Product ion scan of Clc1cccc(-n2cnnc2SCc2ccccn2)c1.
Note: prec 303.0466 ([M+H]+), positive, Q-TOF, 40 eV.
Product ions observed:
intense (over 30%): 124.022 [C6H6NS+] 180.033 [C8H7ClN3+]. moderate (5 to 30%): 80.050 [C5H6N+] 122.006 [C6H4NS+]. faint (up to 5%): 92.050 [C6H6N+] 138.011.
CCS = 167.4
